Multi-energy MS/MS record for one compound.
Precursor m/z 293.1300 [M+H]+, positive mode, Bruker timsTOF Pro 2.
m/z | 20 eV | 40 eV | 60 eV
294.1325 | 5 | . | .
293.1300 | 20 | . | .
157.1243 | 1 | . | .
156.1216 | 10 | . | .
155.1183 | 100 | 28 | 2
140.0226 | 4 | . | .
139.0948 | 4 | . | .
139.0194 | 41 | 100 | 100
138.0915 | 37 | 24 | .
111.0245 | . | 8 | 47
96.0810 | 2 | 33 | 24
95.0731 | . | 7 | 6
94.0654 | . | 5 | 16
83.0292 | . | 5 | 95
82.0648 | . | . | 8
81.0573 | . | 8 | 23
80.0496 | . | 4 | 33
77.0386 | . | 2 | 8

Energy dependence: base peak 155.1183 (C8H15N2O+) at low CE -> 139.0194 (C7H4FO2+) at high CE.
Fragments	155.1183 C8H15N2O+, 139.0194 C7H4FO2+, 138.0915 C8H12NO+, 111.0245 C6H4FO+, 96.0810 C6H10N+, 94.0654 C6H8N+, 83.0292 C5H4F+, 81.0573 C5H7N+
Formula	C15H17FN2O3
Smiles	Cc1noc(C)c1CC(C)NC(=O)c1ccc(F)cc1O
